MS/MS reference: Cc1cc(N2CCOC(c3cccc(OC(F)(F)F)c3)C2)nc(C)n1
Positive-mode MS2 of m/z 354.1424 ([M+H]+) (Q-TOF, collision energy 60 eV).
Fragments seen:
INTENSE: m/z 108.0689 109.0767 115.0548 123.0923 136.0878 150.1034
MODERATE: m/z 83.0612 122.0848 175.0369 187.0376 188.0451 201.0530 227.0560 269.0901 297.0853 354.1430
CCS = 177.6
